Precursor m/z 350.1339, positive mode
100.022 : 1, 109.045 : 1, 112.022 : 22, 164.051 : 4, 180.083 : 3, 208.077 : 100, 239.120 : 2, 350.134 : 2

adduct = [M+H]+
candidate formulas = C11H19F4N3O5 (+1.5 ppm), C17H20FN3O2S (+1.7 ppm), C9H24FN5O4S2 (+3.6 ppm), C11H19N5O8 (+9.3 ppm); 78 CHNOPSFCl formulas within 10 ppm
formula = C17H20FN3O2S
smiles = Cc1ncc(CN(C)C(=O)c2ccc(N3CCOCC3)c(F)c2)s1
instrument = Bruker timsTOF Pro 2
collision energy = 40 eV
ccs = 191.6
